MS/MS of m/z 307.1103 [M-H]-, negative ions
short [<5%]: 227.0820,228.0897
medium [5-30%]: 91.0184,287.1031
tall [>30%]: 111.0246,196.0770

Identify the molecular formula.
C15H17FN2O4
Formula, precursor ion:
C15H16FN2O4-
Losses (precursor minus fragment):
FH (hydrogen fluoride) to 287.1031
Groups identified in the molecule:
amide; imide; phenol; benzene ring; aryl fluoride
SMILES:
CCCN(C(=O)c1c(O)cccc1F)C1CC(=O)N(C)C1=O
Instrument:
Orbitrap ID-X
Energy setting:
stepped or merged NCE 15/20/60
